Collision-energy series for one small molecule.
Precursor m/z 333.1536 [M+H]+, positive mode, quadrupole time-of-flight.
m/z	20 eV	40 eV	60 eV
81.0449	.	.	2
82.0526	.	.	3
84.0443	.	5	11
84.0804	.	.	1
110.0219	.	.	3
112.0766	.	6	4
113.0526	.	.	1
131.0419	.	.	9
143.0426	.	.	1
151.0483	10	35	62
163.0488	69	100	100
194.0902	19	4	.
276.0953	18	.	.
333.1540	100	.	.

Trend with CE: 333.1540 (C14H20F3N4O2+) dominant early, 163.0488 (C6H6F3N2+) dominant late.
Determine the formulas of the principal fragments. 276.0953 C11H13F3N3O2+, 194.0902 C7H11F3N3+, 163.0488 C6H6F3N2+, 151.0483 C5H6F3N2+, 84.0443 C4H6NO+. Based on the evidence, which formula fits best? C14H19F3N4O2. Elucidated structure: CCN1CC(C(=O)N(C)Cc2nccn2CC(F)(F)F)CC1=O.
